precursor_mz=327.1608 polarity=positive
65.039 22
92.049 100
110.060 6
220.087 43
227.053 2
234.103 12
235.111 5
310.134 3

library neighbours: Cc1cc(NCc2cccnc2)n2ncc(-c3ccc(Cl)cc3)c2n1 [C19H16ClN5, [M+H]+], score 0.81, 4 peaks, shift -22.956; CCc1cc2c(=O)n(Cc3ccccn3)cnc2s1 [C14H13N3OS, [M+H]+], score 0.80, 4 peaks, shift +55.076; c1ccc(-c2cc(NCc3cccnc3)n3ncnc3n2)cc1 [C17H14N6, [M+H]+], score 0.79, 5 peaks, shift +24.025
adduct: [M+H]+
formula: C21H18N4
fragments: 310.134 C21H16N3+; 235.111 C15H13N3+; 234.103 C15H12N3+; 220.087 C14H10N3+; 92.049 C6H6N+
smiles: Cc1ccc2nc(NCc3cccnc3)nc(-c3ccccc3)c2c1
instrument: Orbitrap ID-X
collision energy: NCE 60%
